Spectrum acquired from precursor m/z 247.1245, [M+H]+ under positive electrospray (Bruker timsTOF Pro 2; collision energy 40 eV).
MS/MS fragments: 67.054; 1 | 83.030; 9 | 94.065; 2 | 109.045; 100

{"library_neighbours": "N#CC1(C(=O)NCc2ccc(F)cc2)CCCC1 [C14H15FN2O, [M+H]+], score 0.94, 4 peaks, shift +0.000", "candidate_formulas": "C14H15FN2O (+1.6 ppm), C14H18N2S (-7.5 ppm), C8H17F3N2O3 (-7.7 ppm), C7H12F2N8 (+7.8 ppm); 12 CHNOPSFCl formulas within 10 ppm", "formula": "C14H15FN2O", "fragments": "109.045 C7H6F+", "smiles": "N#CC1(C(=O)NCc2ccccc2F)CCCC1"}
